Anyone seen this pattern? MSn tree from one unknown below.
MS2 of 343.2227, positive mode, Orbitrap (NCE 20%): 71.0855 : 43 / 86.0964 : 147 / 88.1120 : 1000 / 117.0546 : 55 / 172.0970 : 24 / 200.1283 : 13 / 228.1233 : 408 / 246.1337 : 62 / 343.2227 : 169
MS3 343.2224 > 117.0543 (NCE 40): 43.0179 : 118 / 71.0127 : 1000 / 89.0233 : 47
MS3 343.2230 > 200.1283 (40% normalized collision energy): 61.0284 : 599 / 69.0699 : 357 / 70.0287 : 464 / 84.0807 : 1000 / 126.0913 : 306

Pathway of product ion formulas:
C17H31N2O5+ -(C12H22N2O2)-> C5H9O3+
C17H31N2O5+ -(C7H13NO2)-> C10H18NO3+
What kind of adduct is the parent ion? [M+H]+
So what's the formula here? C17H30N2O5
Write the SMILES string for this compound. N(C(=O)C1OC1C(=O)OCC)C(CC(C)C)C(=O)NCCC(C)C
Chemical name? Aloxistatin
